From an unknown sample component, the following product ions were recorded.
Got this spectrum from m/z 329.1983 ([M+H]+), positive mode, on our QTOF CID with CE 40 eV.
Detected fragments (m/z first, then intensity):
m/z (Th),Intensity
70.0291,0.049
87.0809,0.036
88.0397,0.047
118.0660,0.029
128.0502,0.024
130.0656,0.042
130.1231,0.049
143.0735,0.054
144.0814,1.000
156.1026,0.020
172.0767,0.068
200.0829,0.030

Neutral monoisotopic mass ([M+H]+): 329.1983 - 1.0073 = 328.1910 Da
Of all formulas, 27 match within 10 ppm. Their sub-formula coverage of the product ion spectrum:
C9H26FN8O2P +3.0 ppm, 93%
C18H24N4O2 +3.3 ppm, 100%
C11H21FN10O +8.0 ppm, 87%
C23H24N2 -8.9 ppm, 79%
Of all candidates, C18H24N4O2 explains the product ions best (+3.3 ppm, RDBE 9).
Fragment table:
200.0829 C11H10N3O+, loss of C7H15NO
130.1231 C7H16NO+, loss of C11H9N3O
88.0397 C3H6NO2+, loss of C15H19N3
87.0809 C5H11O+, loss of C13H14N4O
70.0291 C3H4NO+, loss of C15H21N3O
It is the C18H24N4O2 compound drawn as Cc1c(CC(=O)N2CCOC(C(C)C)C2)nnn1-c1ccccc1.
